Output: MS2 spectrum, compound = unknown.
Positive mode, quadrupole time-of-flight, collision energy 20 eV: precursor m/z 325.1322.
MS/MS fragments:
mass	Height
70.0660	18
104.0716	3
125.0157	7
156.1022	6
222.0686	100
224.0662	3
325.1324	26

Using [M+H]+, the arithmetic 325.1322 - 1.0073 gives 324.1249 Da for M.
Taking C16H21ClN2O3 from the 50 candidates at 10 ppm (+2.6 ppm error, RDBE 7).
Peak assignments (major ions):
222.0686 C12H13ClNO+, loss of C4H9NO2
156.1022 C8H14NO2+, loss of C8H8ClNO
125.0157 C7H6Cl+, loss of C9H16N2O3; chlorobenzyl
70.0660 C4H8N+, loss of C12H14ClNO3
Fragment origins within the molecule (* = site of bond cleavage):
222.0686 *C1CC(NC(=O)Cc2ccccc2Cl)C1
156.1022 *C1CC(N(CC)CC(=O)O)C1
125.0157 *Cc1ccccc1Cl
70.0660 *NC1CC(*)C1
The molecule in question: 2-({3-[2-(2-chlorophenyl)acetamido]cyclobutyl}(ethyl)amino)acetic acid (C16H21ClN2O3), SMILES c1ccc(Cl)c(CC(=O)NC2CC(N(CC)CC(=O)O)C2)c1.
